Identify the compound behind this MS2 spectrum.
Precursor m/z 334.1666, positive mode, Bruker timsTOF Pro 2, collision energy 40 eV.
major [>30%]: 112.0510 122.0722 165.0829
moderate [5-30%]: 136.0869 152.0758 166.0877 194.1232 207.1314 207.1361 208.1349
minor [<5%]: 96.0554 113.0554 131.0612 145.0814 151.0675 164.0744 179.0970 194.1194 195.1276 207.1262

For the [M+H]+ case the neutral comes to 334.1666 - 1.0073 = 333.1593 Da.
Elemental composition C16H20FN5O2 (-2.3 ppm, RDBE 9), picked from 37 formulas within 10 ppm.
Annotated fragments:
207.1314 C12H16FN2+, loss of C4H5N3O2
194.1232 C11H15FN2+, loss of C5H6N3O2
165.0829 C9H10FN2+, loss of C7H11N3O2
164.0744 C9H9FN2+, loss of C7H12N3O2
152.0758 C8H9FN2+, loss of C8H12N3O2
151.0675 C8H8FN2+, loss of C8H13N3O2
112.0510 C4H6N3O+, loss of C12H15FN2O
96.0554 C4H6N3+, loss of C12H15FN2O2
For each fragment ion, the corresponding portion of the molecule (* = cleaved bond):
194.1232 *N1CCN(CCC)c2ccc(F)cc21
165.0829 *CN1CCN(*)c2cc(F)ccc21
164.0744 *CN1CCN(*)c2cc(F)ccc21
152.0758 *N1CCN(*)c2cc(F)ccc21
All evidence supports C16H20FN5O2 with the connectivity CCCN1CCN(C(=O)Cn2ncn(C)c2=O)c2cc(F)ccc21.
